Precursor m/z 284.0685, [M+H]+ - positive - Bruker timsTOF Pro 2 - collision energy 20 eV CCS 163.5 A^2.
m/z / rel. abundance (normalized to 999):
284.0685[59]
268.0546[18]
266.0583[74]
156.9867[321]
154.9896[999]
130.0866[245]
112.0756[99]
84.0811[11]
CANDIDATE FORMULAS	C13H14ClNO4 (+0.3 ppm), C12H14FN3S2 (-0.3 ppm), C10H16F2NO2PS (+1.7 ppm), C12H11F2N3OS (+7.5 ppm), C9H10ClN7O2 (+9.8 ppm); 37 CHNOPSFCl formulas within 10 ppm
FORMULA	C13H14ClNO4
GROUPS	carboxylic acid, amide, phenol, benzene ring, aryl chloride
SMILES	CN(C(=O)c1ccc(O)c(Cl)c1)C1CC(C(=O)O)C1
